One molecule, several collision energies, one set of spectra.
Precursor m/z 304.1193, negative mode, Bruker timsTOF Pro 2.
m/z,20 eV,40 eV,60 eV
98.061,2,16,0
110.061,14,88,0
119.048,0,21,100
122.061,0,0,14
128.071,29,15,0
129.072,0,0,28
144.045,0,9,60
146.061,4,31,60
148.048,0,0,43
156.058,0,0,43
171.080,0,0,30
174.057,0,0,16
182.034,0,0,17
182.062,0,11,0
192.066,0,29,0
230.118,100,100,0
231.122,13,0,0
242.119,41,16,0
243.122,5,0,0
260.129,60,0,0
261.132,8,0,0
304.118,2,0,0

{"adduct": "[M-H]-", "formula": "C16H19NO5", "smiles": "O=C(CC1CCCO1)NC(C(=O)O)c1ccc2c(c1)CCO2"}
